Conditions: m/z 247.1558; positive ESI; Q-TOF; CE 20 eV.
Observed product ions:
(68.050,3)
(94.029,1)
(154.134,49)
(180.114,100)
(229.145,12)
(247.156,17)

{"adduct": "[M+H]+", "precursor_ion": "C13H19N4O+", "formula": "C13H18N4O", "smiles": "CC(C)CCc1cc(NC(=O)c2ccc[nH]2)[nH]n1"}
